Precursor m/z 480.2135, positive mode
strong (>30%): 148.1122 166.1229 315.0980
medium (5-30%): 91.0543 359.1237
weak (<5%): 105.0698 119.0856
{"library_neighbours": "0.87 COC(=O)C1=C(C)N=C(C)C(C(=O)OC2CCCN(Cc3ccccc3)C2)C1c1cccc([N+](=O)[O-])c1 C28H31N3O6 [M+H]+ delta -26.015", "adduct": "[M+H]+", "candidate_formulas": "C19H35ClN5O5P (-0.4 ppm), C26H29N3O6 (+1.2 ppm), C21H38ClF4NS2 (-1.7 ppm), C20H30FN9S2 (+2.6 ppm), C35H26FN (+2.7 ppm); 113 CHNOPSFCl formulas within 5 ppm", "formula": "C26H29N3O6", "class": "Organoheterocyclic compounds > Pyridines and derivatives > Hydropyridines", "smiles": "COC(=O)C1=C(C)NC(C)=C(C(=O)OCCN(C)Cc2ccccc2)C1c1cccc([N+](=O)[O-])c1", "name": "Nicardipine", "instrument": "Orbitrap ID-X", "collision_energy": "NCE 30%"}
